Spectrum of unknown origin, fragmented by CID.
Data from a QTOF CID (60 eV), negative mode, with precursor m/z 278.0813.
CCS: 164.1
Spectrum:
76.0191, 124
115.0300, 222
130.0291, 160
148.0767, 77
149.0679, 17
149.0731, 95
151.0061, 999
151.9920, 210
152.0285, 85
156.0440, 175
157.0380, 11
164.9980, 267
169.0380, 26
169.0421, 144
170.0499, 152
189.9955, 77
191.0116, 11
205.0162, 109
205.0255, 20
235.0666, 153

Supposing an [M-H]- ion, M works out to 278.0813 + 1.0073 = 279.0886 Da.
Elemental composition C12H14ClN5O (-0.4 ppm, RDBE 8), picked from 31 formulas within 10 ppm.
Major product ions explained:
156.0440 C10H6NO-, loss of C2H7ClN4
152.0285 C8H7ClN-, loss of C4H6N4O
151.9920 C7H3ClNO-, loss of C5H10N4
148.0767 C9H10NO-, loss of C3H3ClN4
Bond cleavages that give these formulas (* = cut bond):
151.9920 *C(=O)Nc1cc(Cl)ccc1*
So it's CCC(C)C(=O)Nc1cc(Cl)ccc1-c1nnn[nH]1, which fits C12H14ClN5O.
